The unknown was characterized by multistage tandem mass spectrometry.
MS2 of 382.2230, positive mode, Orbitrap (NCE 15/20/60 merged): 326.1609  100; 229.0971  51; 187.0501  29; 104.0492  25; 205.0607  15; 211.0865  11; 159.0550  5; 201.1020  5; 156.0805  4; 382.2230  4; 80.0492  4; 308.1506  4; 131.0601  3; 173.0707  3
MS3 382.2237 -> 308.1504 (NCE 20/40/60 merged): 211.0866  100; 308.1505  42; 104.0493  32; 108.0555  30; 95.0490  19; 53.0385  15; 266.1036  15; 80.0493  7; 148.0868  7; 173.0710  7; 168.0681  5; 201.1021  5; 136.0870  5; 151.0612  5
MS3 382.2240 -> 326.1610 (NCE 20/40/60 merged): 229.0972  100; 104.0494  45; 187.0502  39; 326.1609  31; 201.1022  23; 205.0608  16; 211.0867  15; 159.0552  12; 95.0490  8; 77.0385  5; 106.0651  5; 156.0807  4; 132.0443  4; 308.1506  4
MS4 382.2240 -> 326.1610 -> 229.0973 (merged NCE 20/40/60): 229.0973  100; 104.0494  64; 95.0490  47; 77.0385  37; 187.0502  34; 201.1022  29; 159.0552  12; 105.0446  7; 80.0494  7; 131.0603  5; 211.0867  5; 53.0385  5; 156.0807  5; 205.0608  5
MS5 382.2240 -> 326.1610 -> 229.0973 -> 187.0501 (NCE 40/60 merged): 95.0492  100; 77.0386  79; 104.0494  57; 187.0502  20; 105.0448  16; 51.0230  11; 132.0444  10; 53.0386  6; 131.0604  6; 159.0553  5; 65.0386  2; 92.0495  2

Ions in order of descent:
C21H28N5O2+ -(C4H10O)-> C17H18N5O+
C21H28N5O2+ -(C4H8)-> C17H20N5O2+ -(C4H7N3)-> C13H13N2O2+ -(C3H6)-> C10H7N2O2+
{"adduct": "[M+H]+", "formula": "C21H27N5O2", "smiles": "CCCOc1cn(-c2ccccc2)nc1C(=O)Nc1cc(C)nn1C(C)(C)C"}
